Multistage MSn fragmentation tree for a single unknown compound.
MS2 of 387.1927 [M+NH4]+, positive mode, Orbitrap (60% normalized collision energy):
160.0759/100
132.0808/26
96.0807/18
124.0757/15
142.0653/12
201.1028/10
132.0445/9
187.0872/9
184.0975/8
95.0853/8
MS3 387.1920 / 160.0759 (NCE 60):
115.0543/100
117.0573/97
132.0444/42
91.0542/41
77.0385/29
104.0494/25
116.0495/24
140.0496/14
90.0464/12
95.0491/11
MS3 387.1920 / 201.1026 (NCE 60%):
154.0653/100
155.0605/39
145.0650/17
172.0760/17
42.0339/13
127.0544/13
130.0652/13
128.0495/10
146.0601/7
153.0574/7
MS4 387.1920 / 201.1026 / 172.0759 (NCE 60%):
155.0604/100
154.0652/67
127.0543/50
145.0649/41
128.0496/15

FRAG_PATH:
C21H27N2O5+, minus C11H17NO4 gives C10H10NO+
formula	C21H23NO5
class	Organoheterocyclic compounds / Benzazepines
name	Fumaritridine
smiles	COc1cc2c(cc1O)C1(OC)Cc3ccc4c(c3C1N(C)CC2)OCO4
